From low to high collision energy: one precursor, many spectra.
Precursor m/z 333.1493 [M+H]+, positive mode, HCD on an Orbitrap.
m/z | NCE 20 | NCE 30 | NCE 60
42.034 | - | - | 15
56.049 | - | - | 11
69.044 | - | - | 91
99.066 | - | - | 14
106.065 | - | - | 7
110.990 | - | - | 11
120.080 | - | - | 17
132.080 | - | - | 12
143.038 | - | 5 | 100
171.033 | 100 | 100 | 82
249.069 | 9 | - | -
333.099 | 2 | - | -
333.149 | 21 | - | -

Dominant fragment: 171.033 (C5H7N4OS+) at low energy, 143.038 (C4H7N4S+) at high energy.
Fragments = 171.033 C5H7N4OS+, 143.038 C4H7N4S+, 132.080 C9H10N+, 120.080 C8H10N+, 110.990 C5H3OS+, 99.066 C3H7N4+, 56.049 C3H6N+, 42.034 C2H4N+
Formula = C15H20N6OS
Smiles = Cc1nnc(SCC(=O)N2CCN(c3ccccc3)CC2)n1N
Name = 2-[(4-amino-5-methyl-4H-1,2,4-triazol-3-yl)sulfanyl]-1-(4-phenylpiperazin-1-yl)ethanone
